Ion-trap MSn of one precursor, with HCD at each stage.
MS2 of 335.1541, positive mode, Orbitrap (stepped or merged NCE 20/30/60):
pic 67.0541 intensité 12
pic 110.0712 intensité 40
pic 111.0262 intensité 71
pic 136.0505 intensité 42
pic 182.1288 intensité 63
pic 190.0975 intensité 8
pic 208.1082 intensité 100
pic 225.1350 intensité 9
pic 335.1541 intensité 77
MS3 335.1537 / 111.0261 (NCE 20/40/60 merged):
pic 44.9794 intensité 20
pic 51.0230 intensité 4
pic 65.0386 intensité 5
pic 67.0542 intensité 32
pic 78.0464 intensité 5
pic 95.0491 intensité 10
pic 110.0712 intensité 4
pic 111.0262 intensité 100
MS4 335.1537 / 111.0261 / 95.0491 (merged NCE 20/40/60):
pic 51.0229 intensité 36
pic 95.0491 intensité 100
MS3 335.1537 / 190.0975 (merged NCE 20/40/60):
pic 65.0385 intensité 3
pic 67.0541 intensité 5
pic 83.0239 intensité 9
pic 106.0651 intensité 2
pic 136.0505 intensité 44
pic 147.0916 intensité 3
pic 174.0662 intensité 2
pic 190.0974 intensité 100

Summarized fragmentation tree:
C16H23N4O2S+, minus C10H16N4O2 gives C6H7S+
C16H23N4O2S+, minus C6H11NOS gives C10H12N3O+
ADDUCT	[M+H]+
FORMULA	C16H22N4O2S
SMILES	CC(NC(=O)Nc1cc(C2CCCOC2)nn1C)c1cccs1
